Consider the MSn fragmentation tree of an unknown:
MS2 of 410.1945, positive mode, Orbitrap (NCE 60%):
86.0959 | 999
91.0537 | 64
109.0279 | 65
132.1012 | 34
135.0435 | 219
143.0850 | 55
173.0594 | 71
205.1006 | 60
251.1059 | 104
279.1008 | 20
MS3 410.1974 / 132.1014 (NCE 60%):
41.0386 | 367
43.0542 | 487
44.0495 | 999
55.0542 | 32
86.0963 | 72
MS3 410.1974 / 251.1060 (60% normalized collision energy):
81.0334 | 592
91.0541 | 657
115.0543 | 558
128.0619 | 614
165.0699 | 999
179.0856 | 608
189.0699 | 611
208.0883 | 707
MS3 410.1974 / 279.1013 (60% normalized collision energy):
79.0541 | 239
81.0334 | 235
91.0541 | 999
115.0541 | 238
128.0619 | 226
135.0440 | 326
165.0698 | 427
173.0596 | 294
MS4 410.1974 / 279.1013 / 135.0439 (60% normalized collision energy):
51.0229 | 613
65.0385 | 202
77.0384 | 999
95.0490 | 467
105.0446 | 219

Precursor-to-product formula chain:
C24H28NO5+, minus C18H14O3 gives C6H14NO2+
C24H28NO5+, minus C7H13NO3 gives C17H15O2+
C24H28NO5+, minus C6H13NO2 gives C18H15O3+
{"adduct": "[M+H]+", "formula": "C24H27NO5", "smiles": "Cc1c(Cc2ccccc2)c(=O)oc2c(CNC(CC(C)C)C(=O)O)c(O)ccc12", "name": "EiM07-17296"}
